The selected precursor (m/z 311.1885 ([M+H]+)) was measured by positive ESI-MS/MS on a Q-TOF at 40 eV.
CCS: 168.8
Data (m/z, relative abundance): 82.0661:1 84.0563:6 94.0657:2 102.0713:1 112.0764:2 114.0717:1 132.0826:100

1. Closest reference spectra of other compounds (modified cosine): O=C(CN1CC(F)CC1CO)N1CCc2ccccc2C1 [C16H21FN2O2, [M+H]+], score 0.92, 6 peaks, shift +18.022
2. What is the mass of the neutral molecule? 310.1805
3. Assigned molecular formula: C15H23FN4O2
4. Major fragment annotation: 132.0826 C6H11FNO+, 84.0563 C3H6N3+
5. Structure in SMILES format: O=C(CN1CC(F)CC1CO)Nc1ccnn1C1CCCC1
